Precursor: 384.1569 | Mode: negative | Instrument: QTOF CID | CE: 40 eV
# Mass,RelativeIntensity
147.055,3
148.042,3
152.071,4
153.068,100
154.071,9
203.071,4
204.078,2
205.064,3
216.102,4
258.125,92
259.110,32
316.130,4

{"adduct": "[M-H]-", "neutral_mass": "385.1638", "candidate_formulas": "C13H23N9O3S (-0.7 ppm), C20H23N3O5 (+1.1 ppm), C23H28ClNS (+2.8 ppm), C16H19N9O3 (+8.0 ppm), C22H25FNO2P (+9.0 ppm); 88 CHNOPSFCl formulas within 10 ppm", "formula": "C20H23N3O5", "precursor_ion": "C20H22N3O5-", "fragments": "316.130 C16H18N3O4-; 259.110 C14H15N2O3-; 258.125 C14H16N3O2-; 216.102 C13H14NO2-; 203.071 C12H11O3-; 153.068 C7H9N2O2-; 152.071 C8H10NO2-; 148.042 C8H6NO2-", "smiles": "NC(=O)COc1cccc(CNC(=O)C2CCCCN2C(=O)c2ccco2)c1"}
